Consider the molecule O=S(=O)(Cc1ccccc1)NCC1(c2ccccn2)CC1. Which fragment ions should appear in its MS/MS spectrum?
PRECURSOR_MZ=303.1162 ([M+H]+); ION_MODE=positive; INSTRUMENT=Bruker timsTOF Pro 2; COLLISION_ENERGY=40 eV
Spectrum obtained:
| m/z | rel. int. |
|---|---|
| 91.055 | 100 |
| 117.058 | 43 |
| 130.066 | 2 |
| 132.082 | 31 |
CCS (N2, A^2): 167.1
